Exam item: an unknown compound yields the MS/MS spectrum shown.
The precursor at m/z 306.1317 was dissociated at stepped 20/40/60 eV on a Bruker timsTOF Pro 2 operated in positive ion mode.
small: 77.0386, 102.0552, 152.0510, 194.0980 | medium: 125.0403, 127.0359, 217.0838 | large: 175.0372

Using [M+H]+, the arithmetic 306.1317 - 1.0073 gives 305.1244 Da for M.
Accurate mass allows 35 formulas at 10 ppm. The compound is C14H18F3NO3 (+1.8 ppm, 5 rings plus double bonds).
Taking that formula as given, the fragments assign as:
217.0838 C11H12F3O+, loss of C3H7NO2
175.0372 C8H6F3O+, loss of C6H13NO2
127.0359 C7H5F2+, loss of C7H14FNO3
102.0552 C4H8NO2+, loss of C10H11F3O
Substructures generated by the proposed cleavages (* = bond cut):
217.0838 *Cc1ccc(OC(C)C)cc1C(F)(F)F
175.0372 *Cc1ccc(O*)cc1C(F)(F)F
102.0552 *CNC(=O)COC
Hence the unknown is COCC(=O)NCc1ccc(OC(C)C)cc1C(F)(F)F, corresponding to C14H18F3NO3.
